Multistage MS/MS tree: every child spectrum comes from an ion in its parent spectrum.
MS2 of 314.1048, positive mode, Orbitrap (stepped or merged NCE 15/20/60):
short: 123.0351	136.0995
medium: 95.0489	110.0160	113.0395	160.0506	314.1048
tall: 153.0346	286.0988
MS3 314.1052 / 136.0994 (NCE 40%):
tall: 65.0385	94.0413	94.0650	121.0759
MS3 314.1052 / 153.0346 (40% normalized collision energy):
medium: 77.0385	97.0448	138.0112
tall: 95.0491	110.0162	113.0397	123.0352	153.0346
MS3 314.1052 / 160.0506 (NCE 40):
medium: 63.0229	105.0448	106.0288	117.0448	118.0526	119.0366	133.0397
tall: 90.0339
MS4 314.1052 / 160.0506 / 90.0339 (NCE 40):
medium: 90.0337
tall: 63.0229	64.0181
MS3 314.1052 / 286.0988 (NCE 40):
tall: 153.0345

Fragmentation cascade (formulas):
C15H13FN5O2+, minus C7H7N5 gives C8H6FO2+
C15H13FN5O2+, minus N2 gives C15H13FN3O2+
adduct	[M+H]+
formula	C15H12FN5O2
smiles	N(C(=O)c1ccc(OC)cc1F)c1cccc(-c2nn[nH]n2)c1
